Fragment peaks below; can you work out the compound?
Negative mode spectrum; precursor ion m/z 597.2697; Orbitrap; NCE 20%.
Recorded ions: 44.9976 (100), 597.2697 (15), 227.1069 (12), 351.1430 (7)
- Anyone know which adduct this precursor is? [M+HCOO]-
- What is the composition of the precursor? C33H41O10-
- Determine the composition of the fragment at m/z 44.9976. CHO2-
- Lost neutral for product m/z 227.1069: C18H26O8
- What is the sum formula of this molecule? C32H40O8
- Assigned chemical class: Lipids and lipid-like molecules / Prenol lipids
- Anyone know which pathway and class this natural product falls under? Terpenoids > Sesquiterpenoids
- Functional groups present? ester; lactone; alcohol
- Write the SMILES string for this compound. C=C1C(=O)OC2C1CCC(C)(O)C13C=CC(C)(C21)C1(C3)C(=O)OC2C3C(C)=CCC3C(C)(O)CC(OC(C)=O)C21
- Putative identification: Handelin
- Genus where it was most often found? Chrysanthemum
